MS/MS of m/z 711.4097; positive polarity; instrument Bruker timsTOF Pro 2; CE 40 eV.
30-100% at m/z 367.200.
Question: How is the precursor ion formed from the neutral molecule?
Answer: [2M+Na]+
Question: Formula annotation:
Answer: C20H28N2O3
